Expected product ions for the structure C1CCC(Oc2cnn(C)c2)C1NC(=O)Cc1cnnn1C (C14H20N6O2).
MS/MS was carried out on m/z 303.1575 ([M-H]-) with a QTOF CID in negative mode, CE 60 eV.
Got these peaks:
{"ions": [[96.0571, 55, "C4H6N3-"], [94.0408, 100, "C4H4N3-"], [92.0260, 9, "C4H2N3-"], [81.0330, 23, "C5H5O-"]]}
CCS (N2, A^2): 170.0
